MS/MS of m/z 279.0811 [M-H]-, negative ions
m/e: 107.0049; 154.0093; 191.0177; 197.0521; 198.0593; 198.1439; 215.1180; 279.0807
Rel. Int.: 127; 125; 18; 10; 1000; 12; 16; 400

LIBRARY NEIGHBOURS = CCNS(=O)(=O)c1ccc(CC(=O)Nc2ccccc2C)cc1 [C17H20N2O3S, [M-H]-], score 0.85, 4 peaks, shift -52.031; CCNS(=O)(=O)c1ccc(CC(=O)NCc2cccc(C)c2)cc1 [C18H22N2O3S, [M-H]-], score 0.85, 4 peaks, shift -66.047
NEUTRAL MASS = 280.0882
FORMULA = C13H16N2O3S
FRAGMENTS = 198.0593 C9H12NO2S-, 154.0093 C7H6O2S-, 107.0049 C2H5NO2S-
SMILES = C#CCNC(=O)Cc1ccc(S(=O)(=O)NCC)cc1
NAME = 2-[4-(ethylsulfamoyl)phenyl]-N-(prop-2-yn-1-yl)acetamide
INSTRUMENT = Bruker timsTOF Pro 2
COLLISION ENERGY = 20 eV
CCS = 169.3
